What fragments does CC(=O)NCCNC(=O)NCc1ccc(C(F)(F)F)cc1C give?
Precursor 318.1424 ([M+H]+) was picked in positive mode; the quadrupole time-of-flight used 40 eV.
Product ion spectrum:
STRONG at m/z 86.0602 [C4H8NO+] / 87.0557 [C3H7N2O+] / 173.0580 [C9H8F3+].
WEAK at m/z 103.0872 [C4H11N2O+] / 133.0455 / 259.1061 [C12H14F3N2O+].
